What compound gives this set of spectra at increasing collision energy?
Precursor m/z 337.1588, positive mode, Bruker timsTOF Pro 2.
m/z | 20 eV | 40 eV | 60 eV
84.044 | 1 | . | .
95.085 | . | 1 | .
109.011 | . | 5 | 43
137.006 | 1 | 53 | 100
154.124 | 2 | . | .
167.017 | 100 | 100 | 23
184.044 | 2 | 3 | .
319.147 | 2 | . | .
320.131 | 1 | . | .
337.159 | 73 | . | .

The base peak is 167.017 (C8H7O2S+) when the collision energy is low and 137.006 (C7H5OS+) when it is high.
Which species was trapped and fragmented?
[M+H]+
What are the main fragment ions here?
167.017 C8H7O2S+, 137.006 C7H5OS+, 109.011 C6H5S+
Molecular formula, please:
C17H24N2O3S
Which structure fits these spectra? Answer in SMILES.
CC(C)(C)C1NC(=O)CCC1NC(=O)c1cc2c(s1)CCOC2
